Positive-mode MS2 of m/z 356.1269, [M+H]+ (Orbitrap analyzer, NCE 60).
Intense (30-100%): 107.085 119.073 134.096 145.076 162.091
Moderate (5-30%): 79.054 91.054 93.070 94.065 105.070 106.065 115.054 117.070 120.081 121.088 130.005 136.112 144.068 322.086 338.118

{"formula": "C18H18ClN5O", "smiles": "c1cnc(-n2ccc(NC(=O)c3ccc(C(C)C)nc3C)n2)c(Cl)c1"}
